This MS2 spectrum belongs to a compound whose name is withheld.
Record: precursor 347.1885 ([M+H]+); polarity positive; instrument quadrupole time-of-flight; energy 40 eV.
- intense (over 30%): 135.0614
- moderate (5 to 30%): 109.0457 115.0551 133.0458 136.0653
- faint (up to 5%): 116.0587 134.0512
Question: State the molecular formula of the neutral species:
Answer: C18H23FN4O2
Question: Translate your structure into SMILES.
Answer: CCn1c(C2CC(OC)CN2CC=Cc2ccc(F)cc2)n[nH]c1=O
